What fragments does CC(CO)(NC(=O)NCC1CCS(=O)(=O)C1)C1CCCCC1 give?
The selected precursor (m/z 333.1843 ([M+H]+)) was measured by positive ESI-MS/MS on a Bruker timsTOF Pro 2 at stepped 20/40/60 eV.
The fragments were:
81.070 : 32 [C6H9+]; 123.118 : 15 [C9H15+]; 133.033 : 56 [C5H9O2S+]; 150.059 : 60 [C5H12NO2S+]; 158.154 : 15 [C9H20NO+];
176.038 : 20 [C6H10NO3S+]; 193.065 : 100; 333.184 : 23 [C15H29N2O4S+]
